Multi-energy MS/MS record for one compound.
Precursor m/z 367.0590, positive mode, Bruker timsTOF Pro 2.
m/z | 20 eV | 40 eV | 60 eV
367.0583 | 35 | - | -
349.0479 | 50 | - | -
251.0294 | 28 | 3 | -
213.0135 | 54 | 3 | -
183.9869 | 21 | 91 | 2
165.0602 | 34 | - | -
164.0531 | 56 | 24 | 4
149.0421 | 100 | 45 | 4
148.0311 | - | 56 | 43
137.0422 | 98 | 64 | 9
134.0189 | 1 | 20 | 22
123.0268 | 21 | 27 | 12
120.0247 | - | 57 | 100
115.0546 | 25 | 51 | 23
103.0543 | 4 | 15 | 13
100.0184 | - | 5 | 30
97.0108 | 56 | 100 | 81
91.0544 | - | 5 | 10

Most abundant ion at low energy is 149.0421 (C9H9S+); at high energy it is 120.0247 (C7H3FN+).
ADDUCT: [M+H]+
FRAGMENTS: 349.0479 C16H14FN2O2S2+; 251.0294 C11H8FN2O2S+; 213.0135 C8H6FN2O2S+; 183.9869 C7H3FNO2S+; 164.0531 C9H10NS+; 149.0421 C9H9S+; 137.0422 C8H9S+; 134.0189 C8H6S+
FORMULA: C16H15FN2O3S2
SMILES: N#Cc1cc(F)ccc1S(=O)(=O)N1CC(CO)C(c2ccsc2)C1
